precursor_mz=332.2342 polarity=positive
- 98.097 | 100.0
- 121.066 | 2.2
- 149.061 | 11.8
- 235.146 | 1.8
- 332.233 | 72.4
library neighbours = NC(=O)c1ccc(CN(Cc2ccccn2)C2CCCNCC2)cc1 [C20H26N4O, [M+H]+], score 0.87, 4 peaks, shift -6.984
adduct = [M+H]+
formula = C19H29N3O2
fragments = 149.061 C9H9O2+; 98.097 C6H12N+
smiles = CCOc1ccccc1C(=O)N1CCN(CC2CCNCC2)CC1
instrument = Bruker timsTOF Pro 2
collision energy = 20 eV
ccs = 173.2
